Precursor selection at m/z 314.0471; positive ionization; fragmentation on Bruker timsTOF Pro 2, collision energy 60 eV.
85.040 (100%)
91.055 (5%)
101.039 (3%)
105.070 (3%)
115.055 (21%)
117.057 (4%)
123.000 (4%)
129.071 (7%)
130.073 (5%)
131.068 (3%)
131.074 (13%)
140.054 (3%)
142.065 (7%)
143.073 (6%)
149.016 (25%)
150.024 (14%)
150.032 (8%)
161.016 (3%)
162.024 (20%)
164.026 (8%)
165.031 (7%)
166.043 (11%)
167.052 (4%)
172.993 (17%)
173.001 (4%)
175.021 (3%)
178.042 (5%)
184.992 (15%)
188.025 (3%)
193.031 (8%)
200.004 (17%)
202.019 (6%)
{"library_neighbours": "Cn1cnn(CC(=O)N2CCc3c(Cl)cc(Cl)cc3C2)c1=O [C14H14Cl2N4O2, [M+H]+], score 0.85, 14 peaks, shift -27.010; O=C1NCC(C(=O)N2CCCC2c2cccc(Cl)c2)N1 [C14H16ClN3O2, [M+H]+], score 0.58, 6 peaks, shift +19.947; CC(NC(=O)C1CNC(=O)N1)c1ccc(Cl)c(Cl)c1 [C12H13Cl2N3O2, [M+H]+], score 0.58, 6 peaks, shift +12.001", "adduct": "[M+H]+", "candidate_formulas": "C10H12N5O3PS (-0.1 ppm), C9H13F6NS2 (+1.5 ppm), C13H13Cl2N3O2 (+4.3 ppm); 66 CHNOPSFCl formulas within 10 ppm", "formula": "C13H13Cl2N3O2", "fragments": "200.004 C9H8Cl2N+, 172.993 C8H7Cl2+, 149.016 C9H6Cl+, 115.055 C9H7+, 85.040 C3H5N2O+", "smiles": "O=C1NCC(C(=O)N2CCc3c(ccc(Cl)c3Cl)C2)N1"}
